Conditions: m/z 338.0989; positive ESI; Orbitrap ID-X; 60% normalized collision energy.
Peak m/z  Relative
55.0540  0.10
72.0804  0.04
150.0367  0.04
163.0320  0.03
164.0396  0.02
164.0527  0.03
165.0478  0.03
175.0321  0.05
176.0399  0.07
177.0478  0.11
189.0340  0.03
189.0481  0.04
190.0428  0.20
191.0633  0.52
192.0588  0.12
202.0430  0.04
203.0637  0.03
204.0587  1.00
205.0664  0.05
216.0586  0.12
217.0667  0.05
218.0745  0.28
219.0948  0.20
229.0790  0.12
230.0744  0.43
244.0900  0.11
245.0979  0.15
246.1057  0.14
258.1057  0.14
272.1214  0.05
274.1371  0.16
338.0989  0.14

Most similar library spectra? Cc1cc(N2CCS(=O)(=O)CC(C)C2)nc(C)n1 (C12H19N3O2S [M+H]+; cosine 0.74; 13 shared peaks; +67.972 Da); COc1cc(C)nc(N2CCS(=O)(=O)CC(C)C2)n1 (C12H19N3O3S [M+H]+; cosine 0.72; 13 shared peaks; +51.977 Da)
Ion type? [M+H]+
Elemental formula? C15H19N3O2S2
Fragmentation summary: 230.0744 C12H12N3S+; 218.0745 C11H12N3S+; 204.0587 C10H10N3S+
Enter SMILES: CC1(C)CN(c2ncnc3sc4c(c23)CCC4)CCS1(=O)=O
